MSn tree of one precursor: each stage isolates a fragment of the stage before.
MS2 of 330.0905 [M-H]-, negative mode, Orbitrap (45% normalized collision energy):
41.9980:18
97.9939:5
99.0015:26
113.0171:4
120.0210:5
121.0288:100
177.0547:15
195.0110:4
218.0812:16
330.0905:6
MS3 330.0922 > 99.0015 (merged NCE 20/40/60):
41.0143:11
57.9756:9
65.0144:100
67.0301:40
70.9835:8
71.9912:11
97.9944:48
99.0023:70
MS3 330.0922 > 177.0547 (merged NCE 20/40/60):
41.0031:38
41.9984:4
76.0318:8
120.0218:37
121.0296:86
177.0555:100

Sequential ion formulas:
C16H16N3O3S- -(C13H13NO3)-> C3H3N2S-
C16H16N3O3S- -(C6H7N3S)-> C10H9O3-
- Based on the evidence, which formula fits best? C16H17N3O3S
- SMILES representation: COC(=O)c1ccc(C(=O)NC2CCN(c3nccs3)C2)cc1
